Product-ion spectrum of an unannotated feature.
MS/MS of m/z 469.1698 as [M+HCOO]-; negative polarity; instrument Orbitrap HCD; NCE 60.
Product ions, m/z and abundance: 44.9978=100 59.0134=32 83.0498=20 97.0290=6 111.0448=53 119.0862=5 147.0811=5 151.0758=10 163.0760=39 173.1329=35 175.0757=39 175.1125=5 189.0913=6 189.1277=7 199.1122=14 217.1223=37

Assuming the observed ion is [M+HCOO]-, M is 469.1698 - 44.9982 = 424.1716 Da.
Taking C21H28O9 from the 88 candidates at 5 ppm (-4.1 ppm error, RDBE 8).
Fragment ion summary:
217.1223 C14H17O2-, loss of C8H12O9
199.1122 C14H15O-, loss of C8H14O10
173.1329 C13H17-, loss of C9H12O11
111.0448 C6H7O2-, loss of C16H22O9
83.0498 C5H7O-, loss of C17H22O10
59.0134 C2H3O2-, loss of C20H26O9; acetate or sugar cross-ring ion
44.9978 CHO2-, loss of C21H28O9
Compound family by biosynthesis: Terpenoids / Sesquiterpenoids / Germacrane sesquiterpenoids
Organism(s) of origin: Taraxacum udum, Taraxacum officinale, Taraxacum laevigatum, among others
Best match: Ainsliaside B (C21H28O9), SMILES OCC1OC(OC(=O)C2=CCCC(C)=CC3OC(=O)C(=C)C3CC2)C(O)C(O)C1O
Other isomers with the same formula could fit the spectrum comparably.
